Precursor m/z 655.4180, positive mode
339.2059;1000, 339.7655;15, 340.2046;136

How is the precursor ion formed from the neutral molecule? [2M+Na]+
Molecular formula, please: C19H28N2O2
Annotated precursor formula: C38H56N4NaO4+
RDB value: 7
Which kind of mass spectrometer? Bruker timsTOF Pro 2
Which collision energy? stepped 20/40/60 eV
Collision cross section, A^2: 280.2
